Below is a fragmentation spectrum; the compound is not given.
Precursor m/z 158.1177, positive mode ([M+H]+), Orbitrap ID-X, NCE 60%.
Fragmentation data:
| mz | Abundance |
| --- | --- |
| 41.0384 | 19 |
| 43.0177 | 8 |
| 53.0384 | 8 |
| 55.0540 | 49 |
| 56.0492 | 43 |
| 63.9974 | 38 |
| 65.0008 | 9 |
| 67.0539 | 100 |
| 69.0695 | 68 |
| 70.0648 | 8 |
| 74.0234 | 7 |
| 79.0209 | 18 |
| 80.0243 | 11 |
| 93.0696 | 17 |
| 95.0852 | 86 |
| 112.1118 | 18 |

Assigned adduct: [M+H]+. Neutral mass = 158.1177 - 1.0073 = 157.1104 Da.
If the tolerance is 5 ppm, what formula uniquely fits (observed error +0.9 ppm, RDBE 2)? C8H15NO2
Breaking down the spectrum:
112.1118 C7H14N+, loss of formic acid (or H2O + CO) (CH2O2)
95.0852 C7H11+, loss of CH5NO2
69.0695 C5H9+, loss of C3H7NO2
67.0539 C5H7+, loss of C3H9NO2
56.0492 C3H6N+, loss of C5H10O2
55.0540 C4H7+, loss of C4H9NO2
41.0384 C3H5+, loss of C5H11NO2
The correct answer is 5,6-Dimethylpiperidine-2-carboxylic acid, C8H15NO2, SMILES CC1CCC(C(=O)O)NC1C.
